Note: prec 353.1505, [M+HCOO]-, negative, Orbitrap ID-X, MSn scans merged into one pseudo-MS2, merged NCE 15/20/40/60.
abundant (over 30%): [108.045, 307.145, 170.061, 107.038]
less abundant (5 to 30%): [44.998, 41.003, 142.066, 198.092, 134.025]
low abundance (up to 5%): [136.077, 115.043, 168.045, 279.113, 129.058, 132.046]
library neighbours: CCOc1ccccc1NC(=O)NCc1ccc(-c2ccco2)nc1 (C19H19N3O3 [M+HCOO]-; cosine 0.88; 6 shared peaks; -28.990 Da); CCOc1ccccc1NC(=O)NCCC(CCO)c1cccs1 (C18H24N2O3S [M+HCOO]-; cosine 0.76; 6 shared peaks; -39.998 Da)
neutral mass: 308.1525
candidate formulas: C19H20N2O2 (-0.6 ppm), C11H22ClFN6O (-1.5 ppm), C11H24N4O4S (+1.5 ppm), C12H20N8S (-2.8 ppm), C12H17FN8O (+4.4 ppm); 14 CHNOPSFCl formulas within 5 ppm
formula: C19H20N2O2
name: N-(2-ETHOXYPHENYL)-3-(1H-INDOL-4-YL)PROPANAMIDE
smiles: CCOc1ccccc1NC(=O)CCc1cccc2[nH]ccc12
